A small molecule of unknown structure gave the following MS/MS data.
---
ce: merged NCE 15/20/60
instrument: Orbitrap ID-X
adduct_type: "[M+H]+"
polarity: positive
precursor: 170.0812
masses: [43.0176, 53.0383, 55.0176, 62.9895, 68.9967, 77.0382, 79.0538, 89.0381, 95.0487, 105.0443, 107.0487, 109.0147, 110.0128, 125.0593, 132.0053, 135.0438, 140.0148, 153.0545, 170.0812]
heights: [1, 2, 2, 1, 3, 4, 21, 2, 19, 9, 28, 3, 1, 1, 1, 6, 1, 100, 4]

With [M+H]+ as the ion type, we get M = 170.0812 - 1.0073 = 169.0739.
2 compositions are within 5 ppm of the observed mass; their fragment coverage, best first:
C8H11NO3 +0.2 ppm, 88%
C6H13F2NS +1.5 ppm, 48%
Since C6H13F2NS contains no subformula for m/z 107.0487, and C8H11NO3 yields C7H7O+, the latter is preferred.
Top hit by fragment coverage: C8H11NO3 [+0.2 ppm, RDBE 4]
Working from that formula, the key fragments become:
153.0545 C8H9O3+, loss of ammonia (H3N)
135.0438 C8H7O2+, loss of H5NO
107.0487 C7H7O+, loss of CH5NO2; hydroxybenzyl
95.0487 C6H7O+, loss of C2H5NO2
79.0538 C6H7+, loss of C2H5NO3
77.0382 C6H5+, loss of C2H7NO3; phenyl
Natural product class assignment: Alkaloids > Tyrosine alkaloids
Identity: 5-Hydroxydopamine, C8H11NO3, structure NCCc1cc(O)c(O)c(O)c1.
